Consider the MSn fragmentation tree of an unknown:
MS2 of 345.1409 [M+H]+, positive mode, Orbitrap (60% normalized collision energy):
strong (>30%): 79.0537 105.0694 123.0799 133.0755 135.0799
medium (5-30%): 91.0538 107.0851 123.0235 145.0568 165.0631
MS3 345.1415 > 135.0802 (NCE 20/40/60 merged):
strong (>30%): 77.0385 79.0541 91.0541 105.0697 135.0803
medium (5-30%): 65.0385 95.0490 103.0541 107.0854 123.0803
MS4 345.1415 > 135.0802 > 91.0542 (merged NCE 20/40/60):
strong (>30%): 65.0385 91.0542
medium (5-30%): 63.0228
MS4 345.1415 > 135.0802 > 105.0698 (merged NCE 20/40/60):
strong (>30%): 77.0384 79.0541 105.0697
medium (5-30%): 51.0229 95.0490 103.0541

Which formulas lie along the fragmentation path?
C16H20F3N2O3+ -(C7H9F3N2O2)-> C9H11O+ -(C2H4O)-> C7H7+
C16H20F3N2O3+ -(C7H9F3N2O2)-> C9H11O+ -(CH2O)-> C8H9+
- Which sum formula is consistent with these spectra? C16H19F3N2O3
- Annotation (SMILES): CCC1=NN(C(=O)COc2cc(C)cc(C)c2)C(O)(C(F)(F)F)C1
